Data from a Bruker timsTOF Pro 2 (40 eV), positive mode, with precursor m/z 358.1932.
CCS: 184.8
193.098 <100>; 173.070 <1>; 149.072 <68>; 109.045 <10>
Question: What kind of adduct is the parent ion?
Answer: [M+H]+
Question: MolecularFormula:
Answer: C20H24FN3O2
Question: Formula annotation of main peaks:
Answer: 193.098 C10H13N2O2+, 109.045 C7H6F+
Question: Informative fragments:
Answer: 109.045 = fluorobenzyl
Question: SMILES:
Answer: CC1Cc2c(C(=O)N(Cc3cccc(F)c3)C3CC3)nn(C)c2C(C)O1
